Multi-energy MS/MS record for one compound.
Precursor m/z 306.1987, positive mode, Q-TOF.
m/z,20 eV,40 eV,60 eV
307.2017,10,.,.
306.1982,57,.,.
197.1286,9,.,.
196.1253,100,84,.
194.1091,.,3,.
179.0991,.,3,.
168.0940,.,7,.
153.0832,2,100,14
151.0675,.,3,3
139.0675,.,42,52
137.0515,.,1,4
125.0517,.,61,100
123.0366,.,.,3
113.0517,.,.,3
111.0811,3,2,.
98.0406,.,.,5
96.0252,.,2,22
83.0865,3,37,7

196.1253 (C10H15FN3+) rules the low-energy spectrum, and 125.0517 (C6H6FN2+) rules the high-energy one.
{"adduct": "[M+H]+", "fragments": "196.1253 C10H15FN3+, 153.0832 C8H10FN2+, 139.0675 C7H8FN2+, 125.0517 C6H6FN2+, 96.0252 C5H3FN+, 83.0865 C6H11+", "formula": "C17H24FN3O", "smiles": "O=C(CC1CCCC1)N1CCCN(c2cccc(F)n2)CC1"}
